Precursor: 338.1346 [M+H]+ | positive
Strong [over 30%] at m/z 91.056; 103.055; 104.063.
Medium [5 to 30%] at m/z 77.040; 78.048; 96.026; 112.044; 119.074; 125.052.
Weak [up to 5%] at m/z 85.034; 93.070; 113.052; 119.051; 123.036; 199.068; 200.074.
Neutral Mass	337.1260
Candidate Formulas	C16H20FN3O2S (+3.8 ppm), C16H15N7O2 (-4.2 ppm), C19H19N3OS (+7.2 ppm), C15H28ClNOS2 (-8.2 ppm), C18H21ClFNO2 (+8.4 ppm); 58 CHNOPSFCl formulas within 10 ppm
Formula	C16H20FN3O2S
Fragments	125.052 C6H6FN2+; 113.052 C5H6FN2+; 96.026 C5H3FN+
Smiles	CC(C)NS(=O)(=O)Cc1ccc(CNc2ncccc2F)cc1
Instrument	Bruker timsTOF Pro 2
Collision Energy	60 eV
Ccs	173.9
